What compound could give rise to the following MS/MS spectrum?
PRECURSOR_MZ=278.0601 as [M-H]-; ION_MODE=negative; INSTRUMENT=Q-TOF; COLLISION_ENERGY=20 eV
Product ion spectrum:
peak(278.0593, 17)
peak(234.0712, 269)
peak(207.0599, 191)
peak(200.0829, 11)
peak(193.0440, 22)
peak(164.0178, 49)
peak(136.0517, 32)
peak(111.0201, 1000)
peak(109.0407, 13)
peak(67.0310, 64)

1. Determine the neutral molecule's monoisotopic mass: 279.0678
2. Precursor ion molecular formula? C12H12N3O3S-
3. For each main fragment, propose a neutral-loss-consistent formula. 234.0712 C11H12N3OS-; 111.0201 C4H3N2O2-; 67.0310 C3H3N2-
4. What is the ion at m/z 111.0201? C4H3N2O2-
5. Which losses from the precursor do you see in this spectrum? CO2 (carbon dioxide) to 234.0712
6. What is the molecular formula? C12H13N3O3S
7. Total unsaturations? 8
8. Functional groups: carboxylic acid, amide, thiophene, imidazole
9. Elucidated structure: Cc1csc(C(=O)NCCn2cnc(C(=O)O)c2)c1
10. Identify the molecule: 1-{2-[(4-methylthiophen-2-yl)formamido]ethyl}-1H-imidazole-4-carboxylic acid
